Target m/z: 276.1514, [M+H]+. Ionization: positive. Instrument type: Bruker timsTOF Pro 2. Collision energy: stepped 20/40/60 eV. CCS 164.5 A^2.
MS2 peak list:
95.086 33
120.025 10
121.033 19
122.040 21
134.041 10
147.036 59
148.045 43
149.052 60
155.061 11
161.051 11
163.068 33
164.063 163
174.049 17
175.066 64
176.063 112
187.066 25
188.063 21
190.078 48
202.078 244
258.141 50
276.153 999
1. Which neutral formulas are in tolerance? C15H18FN3O (+2.7 ppm), C9H20F3N3O3 (-5.6 ppm), C12H22FN3OS (-9.6 ppm); 13 CHNOPSFCl formulas within 10 ppm
2. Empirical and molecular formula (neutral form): C15H18FN3O
3. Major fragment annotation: 258.141 C15H17FN3+; 202.078 C11H9FN3+; 190.078 C10H9FN3+; 176.063 C9H7FN3+; 164.063 C8H7FN3+; 149.052 C8H6FN2+; 148.045 C8H5FN2+; 147.036 C8H4FN2+
4. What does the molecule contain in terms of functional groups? benzene ring, pyrimidine, aryl fluoride
5. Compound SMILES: CC1(C)CCC(CNc2ncnc3ccc(F)cc23)O1
